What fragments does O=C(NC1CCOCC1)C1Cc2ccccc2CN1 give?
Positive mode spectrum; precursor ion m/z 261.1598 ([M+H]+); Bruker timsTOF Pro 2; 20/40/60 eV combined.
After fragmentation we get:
77.0390 2 C6H5+
103.0548 4 C8H7+
105.0705 5 C8H9+
115.0550 6 C9H7+
117.0581 10 C8H7N+
130.0661 42 C9H8N+
132.0817 100 C9H10N+
261.1604 15 C15H21N2O2+
Collision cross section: 166.2
